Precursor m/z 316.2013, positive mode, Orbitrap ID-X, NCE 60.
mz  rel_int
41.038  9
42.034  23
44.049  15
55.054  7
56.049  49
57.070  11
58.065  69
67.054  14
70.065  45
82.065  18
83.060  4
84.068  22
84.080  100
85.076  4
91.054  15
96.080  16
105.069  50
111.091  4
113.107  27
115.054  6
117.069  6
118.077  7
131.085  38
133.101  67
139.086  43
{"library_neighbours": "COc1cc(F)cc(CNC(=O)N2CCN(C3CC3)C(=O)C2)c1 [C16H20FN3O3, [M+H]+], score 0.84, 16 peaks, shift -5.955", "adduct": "[M+H]+", "candidate_formulas": "C15H29ClF3N (-0.1 ppm), C8H23F2N9O2 (-0.8 ppm), C13H25F4N3O (+2.1 ppm), C18H25N3O2 (-2.1 ppm); 9 CHNOPSFCl formulas within 5 ppm", "formula": "C18H25N3O2", "fragments": "139.086 C7H11N2O+; 133.101 C10H13+; 131.085 C10H11+; 105.069 C8H9+; 84.080 C5H10N+; 70.065 C4H8N+; 58.065 C3H8N+; 56.049 C3H6N+", "groups": "lactam; urea; benzene ring; piperazine", "smiles": "Cc1cccc(C)c1CCNC(=O)N1CCN(C2CC2)C(=O)C1"}
